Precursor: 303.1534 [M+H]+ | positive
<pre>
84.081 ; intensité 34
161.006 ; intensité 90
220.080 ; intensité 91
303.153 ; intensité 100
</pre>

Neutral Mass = 302.1453
Formula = C17H22N2OS
Smiles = c12ccc(C(=O)N(CCC)C3CCNCC3)cc1ccs2
Name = N-(piperidin-4-yl)-N-propyl-1-benzothiophene-5-carboxamide
Instrument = Bruker timsTOF Pro 2
Collision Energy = 20 eV
Ccs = 174.6
